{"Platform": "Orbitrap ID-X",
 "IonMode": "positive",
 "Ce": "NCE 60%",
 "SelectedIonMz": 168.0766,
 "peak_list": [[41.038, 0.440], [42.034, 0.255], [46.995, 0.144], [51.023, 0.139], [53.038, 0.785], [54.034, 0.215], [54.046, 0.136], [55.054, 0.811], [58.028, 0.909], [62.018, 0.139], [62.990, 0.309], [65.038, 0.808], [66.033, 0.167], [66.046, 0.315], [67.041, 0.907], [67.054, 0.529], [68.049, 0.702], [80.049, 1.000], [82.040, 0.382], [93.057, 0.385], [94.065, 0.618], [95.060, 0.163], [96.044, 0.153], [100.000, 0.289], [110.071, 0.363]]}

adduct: [M+H]+
formula: C7H9N3O2
smiles: O=C(O)Cn1cc(C2CC2)nn1
